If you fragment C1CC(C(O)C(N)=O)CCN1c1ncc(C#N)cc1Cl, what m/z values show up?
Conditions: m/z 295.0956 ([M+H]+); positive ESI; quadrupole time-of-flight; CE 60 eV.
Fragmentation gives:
76.0199   4.7% <C5H2N+>
77.0399   16.2%
79.0546   7.6% <C6H7+>
80.0490   3.0% <C5H6N+>
81.0700   2.6% <C6H9+>
92.0372   9.0% <C5H4N2+>
103.0298   38.5% <C6H3N2+>
109.9804   6.6% <C5HClN+>
118.0411   5.4%
119.0479   5.6%
130.0416   5.5%
136.9907   75.1% <C6H2ClN2+>
137.9987   3.1% <C6H3ClN2+>
139.0046   4.9% <C6H4ClN2+>
154.0155   3.8%
156.0559   3.0% <C9H6N3+>
166.0174   100.0% <C7H5ClN3+>
180.0347   2.9% <C8H7ClN3+>
215.0241   2.6%
218.0485   4.5% <C11H9ClN3+>
